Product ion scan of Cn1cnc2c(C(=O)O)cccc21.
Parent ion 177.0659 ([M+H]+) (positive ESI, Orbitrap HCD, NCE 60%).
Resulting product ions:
strong (>30%): 131.0601 [C8H7N2+] 116.0366 [C7H4N2+] 104.0491 90.0335
medium (5-30%): 177.0657 [C9H9N2O2+] 149.0706 [C8H9N2O+] 63.0226
